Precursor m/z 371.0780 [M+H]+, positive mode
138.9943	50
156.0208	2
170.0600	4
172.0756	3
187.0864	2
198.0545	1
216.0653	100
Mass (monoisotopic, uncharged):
370.0720
Candidate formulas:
C9H21ClFN2O8P (-0.2 ppm), C23H9F3N2 (-2.9 ppm), C11H22Cl2F2N2O3S (+3.0 ppm), C19H15ClN2O4 (-3.5 ppm); 85 CHNOPSFCl formulas within 5 ppm
Neutral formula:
C19H15ClN2O4
Chemical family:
Benzene and substituted derivatives / Benzoic acids and derivatives
Which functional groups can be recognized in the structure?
carboxylic acid; amide; benzene ring; pyridine; aryl chloride
What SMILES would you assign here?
O=C(NC(Cc1cc(=O)[nH]c2ccccc12)C(=O)O)c1ccc(Cl)cc1
Annotated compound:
rebamipide
Which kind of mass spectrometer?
Orbitrap ID-X
Which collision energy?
NCE 30%
